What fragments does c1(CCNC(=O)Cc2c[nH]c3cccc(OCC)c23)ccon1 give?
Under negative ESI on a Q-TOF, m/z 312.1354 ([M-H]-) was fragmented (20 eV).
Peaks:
Big peaks, 30-100%	312.1357 [C17H18N3O3-] 283.0965 [C15H13N3O3-] 270.1257 [C15H16N3O2-] 241.0851 217.0983 [C12H13N2O2-] 145.0535 [C9H7NO-]
Mid-size peaks, 5-30%	188.0596 [C10H8N2O2-] 171.0318 [C10H5NO2-]
Small peaks, 0-5%	240.0779 229.0963 [C13H13N2O2-] 200.0700 [C12H10NO2-] 111.0553 [C5H7N2O-]
